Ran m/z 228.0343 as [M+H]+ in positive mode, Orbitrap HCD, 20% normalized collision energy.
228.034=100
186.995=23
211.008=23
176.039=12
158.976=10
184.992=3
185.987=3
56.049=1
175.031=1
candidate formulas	C5H8F2N3O3P (-0.5 ppm), C11H11Cl2N (+0.7 ppm), C7H6FN5OS (-3.0 ppm); 10 CHNOPSFCl formulas within 5 ppm
formula	C11H11Cl2N
fragments	211.008 C11H9Cl2+, 186.995 C8H7Cl2N+, 184.992 C9H7Cl2+, 176.039 C11H9Cl+, 158.976 C7H5Cl2+
neutral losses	H3N (ammonia) to 211.008
class	Organoheterocyclic compounds > Piperidines > Phenylpiperidines
name	Amitifadine
smiles	Clc1ccc(C23CNCC2C3)cc1Cl
